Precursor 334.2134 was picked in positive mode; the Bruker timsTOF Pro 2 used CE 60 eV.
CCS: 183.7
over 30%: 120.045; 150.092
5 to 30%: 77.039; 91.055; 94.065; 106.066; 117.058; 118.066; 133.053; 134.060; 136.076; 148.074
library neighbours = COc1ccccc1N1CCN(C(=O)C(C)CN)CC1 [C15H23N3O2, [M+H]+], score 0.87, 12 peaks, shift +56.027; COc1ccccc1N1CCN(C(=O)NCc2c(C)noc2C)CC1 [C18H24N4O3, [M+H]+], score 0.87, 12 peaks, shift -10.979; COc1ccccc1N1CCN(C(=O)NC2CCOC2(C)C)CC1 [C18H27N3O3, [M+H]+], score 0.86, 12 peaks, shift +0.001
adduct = [M+H]+
formula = C18H27N3O3
fragments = 150.092 C9H12NO+; 136.076 C8H10NO+; 134.060 C8H8NO+; 120.045 C7H6NO+; 118.066 C8H8N+
diagnostic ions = 77.039 = phenyl
smiles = COc1ccccc1N1CCN(C(=O)NC(C)C2CCCO2)CC1
name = 4-(2-methoxyphenyl)-N-[1-(oxolan-2-yl)ethyl]piperazine-1-carboxamide
